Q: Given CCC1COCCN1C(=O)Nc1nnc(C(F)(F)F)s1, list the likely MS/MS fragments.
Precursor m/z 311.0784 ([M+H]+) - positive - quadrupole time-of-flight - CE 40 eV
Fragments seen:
Big peaks, 30-100% | 195.979 [C4HF3N3OS+]; 88.040 [C3H6NO2+]; 70.029 [C3H4NO+]
Mid-size peaks, 5-30% | 175.973; 142.087 [C7H12NO2+]; 116.108 [C6H14NO+]; 100.040 [C4H6NO2+]; 85.970; 72.045 [C3H6NO+]
Small peaks, 0-5% | 136.996; 119.972 [C3F2NS+]; 114.092 [C6H12NO+]
